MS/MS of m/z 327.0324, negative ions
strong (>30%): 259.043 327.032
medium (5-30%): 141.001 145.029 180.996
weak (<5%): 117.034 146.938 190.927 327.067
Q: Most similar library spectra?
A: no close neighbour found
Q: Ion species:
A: [M-H]-
Q: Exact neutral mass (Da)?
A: 328.0405
Q: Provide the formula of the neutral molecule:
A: C17H12O5S
Q: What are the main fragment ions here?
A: 180.996 C8H5O3S-; 145.029 C9H5O2-; 141.001 C6H5O2S-
Q: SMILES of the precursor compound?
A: O=C(CS(=O)(=O)c1ccccc1)c1cc2ccccc2oc1=O
Q: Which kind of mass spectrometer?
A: Orbitrap ID-X
Q: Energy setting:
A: 20% (normalized)
